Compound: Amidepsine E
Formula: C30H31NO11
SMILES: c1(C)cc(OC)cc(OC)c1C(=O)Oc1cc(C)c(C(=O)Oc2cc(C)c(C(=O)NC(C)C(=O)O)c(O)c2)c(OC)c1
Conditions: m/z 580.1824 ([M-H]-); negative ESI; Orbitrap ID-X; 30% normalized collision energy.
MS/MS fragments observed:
strong (>30%): 88.0400 [C3H6NO2-] 114.0194 [C4H4NO3-] 208.0972 [C11H14NO3-] 252.0871 [C12H14NO5-]
